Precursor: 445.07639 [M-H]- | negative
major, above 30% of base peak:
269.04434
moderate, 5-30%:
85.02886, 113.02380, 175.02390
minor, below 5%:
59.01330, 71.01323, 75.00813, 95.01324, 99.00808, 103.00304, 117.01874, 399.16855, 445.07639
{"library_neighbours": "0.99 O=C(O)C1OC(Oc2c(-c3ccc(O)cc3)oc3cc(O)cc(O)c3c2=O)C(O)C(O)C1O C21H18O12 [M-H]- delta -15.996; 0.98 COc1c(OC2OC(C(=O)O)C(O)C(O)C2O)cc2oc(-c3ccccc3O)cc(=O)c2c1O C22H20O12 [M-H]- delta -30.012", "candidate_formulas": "C10H26Cl2FN6O4PS (+0.4 ppm), C18H18N6O4S2 (+1.3 ppm), C17H26Cl2FO6P (+1.9 ppm), C21H18O11 (-2.8 ppm), C26H11FN4O3 (+4.8 ppm); 183 CHNOPSFCl formulas within 5 ppm", "formula": "C21H18O11", "fragments": "269.04434 C15H9O5-, 175.02390 C6H7O6-, 113.02380 C5H5O3-, 95.01324 C5H3O2-, 85.02886 C4H5O2-", "neutral_losses": "C6H8O6 (an anhydro-hexuronic acid) to 269.04434", "class": "Flavonoids / Flavonoid glycosides", "np_class": "Shikimates and Phenylpropanoids / Flavonoids / Flavones", "smiles": "O=C(O)C1OC(Oc2cc3oc(-c4ccccc4)cc(=O)c3c(O)c2O)C(O)C(O)C1O", "name": "Baicalin", "instrument": "Orbitrap ID-X", "collision_energy": "20% (normalized)"}
